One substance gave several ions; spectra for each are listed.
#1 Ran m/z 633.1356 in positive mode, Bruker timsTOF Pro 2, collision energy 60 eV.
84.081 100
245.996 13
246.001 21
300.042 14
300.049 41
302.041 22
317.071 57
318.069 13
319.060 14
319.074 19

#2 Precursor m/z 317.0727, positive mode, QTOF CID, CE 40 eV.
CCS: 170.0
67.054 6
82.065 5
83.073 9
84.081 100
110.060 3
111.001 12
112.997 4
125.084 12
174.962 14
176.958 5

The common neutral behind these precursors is 316.0642 from 633.1356 as [2M+H]+; 316.0654 from 317.0727 as [M+H]+.
formula: C13H17ClN2O3S
fragments: from the [M+H]+ precursor, 174.962 C6H4ClO2S+, 125.084 C7H11NO+, 84.081 C5H10N+, 83.073 C5H9N+, 67.054 C5H7+
smiles: NC1CCCN(C(=O)CS(=O)(=O)c2ccc(Cl)cc2)C1
